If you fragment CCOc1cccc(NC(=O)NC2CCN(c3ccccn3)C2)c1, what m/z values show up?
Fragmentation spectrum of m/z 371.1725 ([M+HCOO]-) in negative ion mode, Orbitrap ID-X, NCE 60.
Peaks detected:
44.9977, 1000; 107.0371, 923; 108.0449, 179; 136.0761, 592
